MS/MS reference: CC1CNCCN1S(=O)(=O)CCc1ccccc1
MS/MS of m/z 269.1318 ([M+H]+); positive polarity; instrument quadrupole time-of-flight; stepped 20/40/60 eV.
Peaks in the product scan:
77.0392 21
79.0549 15
85.0767 31
99.0923 4
100.1000 3
101.1079 5
103.0548 14
105.0704 100
205.1703 9
269.1324 42
